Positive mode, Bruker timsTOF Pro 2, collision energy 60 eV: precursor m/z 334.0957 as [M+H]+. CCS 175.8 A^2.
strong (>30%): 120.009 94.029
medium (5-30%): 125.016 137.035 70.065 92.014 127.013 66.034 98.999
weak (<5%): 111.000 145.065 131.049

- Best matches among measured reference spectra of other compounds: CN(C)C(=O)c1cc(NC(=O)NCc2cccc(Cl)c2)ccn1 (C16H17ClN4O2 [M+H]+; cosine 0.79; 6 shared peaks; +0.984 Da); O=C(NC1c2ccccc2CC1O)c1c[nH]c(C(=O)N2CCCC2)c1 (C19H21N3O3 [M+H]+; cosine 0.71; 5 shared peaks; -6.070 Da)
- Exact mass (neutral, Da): 333.0880
- Anyone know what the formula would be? C16H16ClN3O3
- Rings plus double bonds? 10
- Structure, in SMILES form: NC(=O)c1c[nH]c(C(=O)N2CCC(Oc3cccc(Cl)c3)C2)c1
